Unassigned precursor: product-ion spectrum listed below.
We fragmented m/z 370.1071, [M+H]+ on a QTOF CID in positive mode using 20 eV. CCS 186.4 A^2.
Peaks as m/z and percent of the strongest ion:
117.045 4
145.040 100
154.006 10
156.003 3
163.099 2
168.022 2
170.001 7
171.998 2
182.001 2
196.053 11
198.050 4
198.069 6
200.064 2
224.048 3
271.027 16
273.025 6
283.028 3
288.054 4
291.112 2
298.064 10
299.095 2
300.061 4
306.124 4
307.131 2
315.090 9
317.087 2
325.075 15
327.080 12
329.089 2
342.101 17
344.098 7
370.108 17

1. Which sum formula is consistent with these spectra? C18H16ClN5O2
2. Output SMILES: CCC1CN(C(=O)c2cccc(-n3cnnn3)c2)c2cccc(Cl)c2O1
